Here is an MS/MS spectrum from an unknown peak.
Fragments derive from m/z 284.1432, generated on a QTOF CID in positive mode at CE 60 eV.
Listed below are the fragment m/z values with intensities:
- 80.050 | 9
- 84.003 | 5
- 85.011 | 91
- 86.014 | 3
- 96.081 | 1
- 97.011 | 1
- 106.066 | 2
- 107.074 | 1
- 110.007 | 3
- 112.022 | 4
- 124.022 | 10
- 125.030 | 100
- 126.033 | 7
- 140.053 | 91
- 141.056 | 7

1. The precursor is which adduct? [M+H]+
2. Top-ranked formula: C13H21N3O2S
3. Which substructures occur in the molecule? urea; thiazole
4. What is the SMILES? CCc1nc(C(C)NC(=O)NC2CCOCC2)cs1
